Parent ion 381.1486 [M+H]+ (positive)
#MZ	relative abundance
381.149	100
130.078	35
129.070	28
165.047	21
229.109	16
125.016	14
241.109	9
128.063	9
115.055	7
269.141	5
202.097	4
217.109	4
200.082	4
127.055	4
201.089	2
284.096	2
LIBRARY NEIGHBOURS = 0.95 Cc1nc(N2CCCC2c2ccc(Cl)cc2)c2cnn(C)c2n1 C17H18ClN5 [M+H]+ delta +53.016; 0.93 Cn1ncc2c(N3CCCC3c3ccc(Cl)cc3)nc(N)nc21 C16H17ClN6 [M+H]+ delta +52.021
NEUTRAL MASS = 380.1404
FORMULA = C21H21ClN4O
DIAGNOSTIC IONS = 125.016 = chlorobenzyl
SMILES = CCc1cc(=O)[nH]c(-c2ccc(N3CCCC3c3ccc(Cl)cc3)nc2)n1
NAME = 2-{6-[2-(4-chlorophenyl)pyrrolidin-1-yl]pyridin-3-yl}-6-ethyl-3,4-dihydropyrimidin-4-one
INSTRUMENT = Bruker timsTOF Pro 2
COLLISION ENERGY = stepped 20/40/60 eV
CCS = 197.2
